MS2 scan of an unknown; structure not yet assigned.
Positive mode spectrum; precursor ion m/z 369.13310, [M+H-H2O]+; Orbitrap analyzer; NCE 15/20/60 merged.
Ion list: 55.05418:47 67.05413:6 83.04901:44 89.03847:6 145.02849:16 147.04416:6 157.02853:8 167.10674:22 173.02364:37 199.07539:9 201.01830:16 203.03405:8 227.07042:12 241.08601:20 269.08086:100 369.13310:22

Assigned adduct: [M+H-H2O]+. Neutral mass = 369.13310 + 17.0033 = 386.1364 Da.
Of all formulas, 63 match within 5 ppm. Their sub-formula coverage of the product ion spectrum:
C19H24F2O4S +0.1 ppm, 100%
C21H22O7 -0.4 ppm, 100%
C15H23N4O6P +2.2 ppm, 100%
C13H25F2N4O3PS +2.8 ppm, 91%
Tie-break: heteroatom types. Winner C21H22O7 (-0.4 ppm, RDBE 11); runner-up C19H24F2O4S needs more element kinds.
Annotated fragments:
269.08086 C16H13O4+, loss of C5H8O2
241.08601 C15H13O3+, loss of C6H8O3
201.01830 C11H5O4+, loss of C10H16O2
173.02364 C10H5O3+, loss of C11H16O3
167.10674 C10H15O2+, loss of C11H6O4
83.04901 C5H7O+, loss of C16H14O5
55.05418 C4H7+, loss of C17H14O6
Here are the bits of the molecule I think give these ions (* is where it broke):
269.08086 *C(COc1c2occc2cc2ccc(=O)oc12)C(*)(C)C
201.01830 *Oc1c2occc2cc2ccc(=O)oc12
167.10674 *CC(*)C(C)(C)OC(=O)C(C)=CC
83.04901 *C(=O)C(C)=CC
What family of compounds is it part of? Phenylpropanoids and polyketides > Coumarins and derivatives > Furanocoumarins
With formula C21H22O7, the structure that explains the spectrum is CC=C(C)C(=O)OC(C)(C)C(O)COc1c2occc2cc2ccc(=O)oc12.
